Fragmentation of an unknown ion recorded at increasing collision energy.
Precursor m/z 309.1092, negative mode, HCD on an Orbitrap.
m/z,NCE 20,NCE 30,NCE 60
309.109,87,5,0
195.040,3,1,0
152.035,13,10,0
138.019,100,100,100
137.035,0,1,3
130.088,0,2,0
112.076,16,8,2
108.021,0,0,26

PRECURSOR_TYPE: [M-H]-. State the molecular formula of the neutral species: C14H18N2O6. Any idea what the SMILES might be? CC(C)(CCC(=O)O)NC(=O)COc1ccc([N+](=O)[O-])cc1.
